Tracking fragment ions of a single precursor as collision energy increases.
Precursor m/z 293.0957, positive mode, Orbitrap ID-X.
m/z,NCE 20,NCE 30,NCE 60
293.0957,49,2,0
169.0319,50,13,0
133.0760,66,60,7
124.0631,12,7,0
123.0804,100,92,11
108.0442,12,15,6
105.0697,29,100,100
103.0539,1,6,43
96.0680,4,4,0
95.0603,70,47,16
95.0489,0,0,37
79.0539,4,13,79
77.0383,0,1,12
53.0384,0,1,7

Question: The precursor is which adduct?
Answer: [M+H]+
Question: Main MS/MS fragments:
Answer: 169.0319 C8H9O2S+; 124.0631 C6H8N2O+; 108.0442 C6H6NO+; 105.0697 C8H9+; 103.0539 C8H7+; 95.0603 C5H7N2+; 77.0383 C6H5+
Question: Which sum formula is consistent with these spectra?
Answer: C14H16N2O3S
Question: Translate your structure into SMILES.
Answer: Cc1ccc(S(=O)(=O)Nc2nocc2C2CC2)cc1C
